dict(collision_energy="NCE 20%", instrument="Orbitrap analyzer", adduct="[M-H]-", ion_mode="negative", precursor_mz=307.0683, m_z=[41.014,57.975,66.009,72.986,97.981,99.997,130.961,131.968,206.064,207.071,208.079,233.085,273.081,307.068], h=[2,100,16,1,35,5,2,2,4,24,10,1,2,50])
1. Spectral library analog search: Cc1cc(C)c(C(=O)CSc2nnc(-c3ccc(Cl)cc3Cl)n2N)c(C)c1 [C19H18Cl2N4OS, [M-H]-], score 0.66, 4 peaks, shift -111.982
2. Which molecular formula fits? C13H16N4OS2
3. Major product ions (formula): 208.079 C11H14NOS-; 206.064 C11H12NOS-; 99.997 C2H2N3S-; 97.981 C2N3S-; 57.975 CNS-
4. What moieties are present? amide, thioether, benzene ring
5. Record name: 2-[(5-amino-1,3,4-thiadiazol-2-yl)sulfanyl]-N-(2-ethyl-6-methylphenyl)acetamide
6. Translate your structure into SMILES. CCc1cccc(C)c1NC(=O)CSc1nnc(N)s1
